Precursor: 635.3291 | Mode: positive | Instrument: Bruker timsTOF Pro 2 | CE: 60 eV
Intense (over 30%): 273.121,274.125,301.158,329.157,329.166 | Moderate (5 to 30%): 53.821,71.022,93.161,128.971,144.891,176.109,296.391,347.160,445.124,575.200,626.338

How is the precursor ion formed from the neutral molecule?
[2M+Na]+
Give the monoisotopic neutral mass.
306.1692
Assigned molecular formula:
C15H22N4O3
Connectivity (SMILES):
CC(C)C(=O)NC1CC(C(=O)O)CC1n1cc(C2CC2)nn1
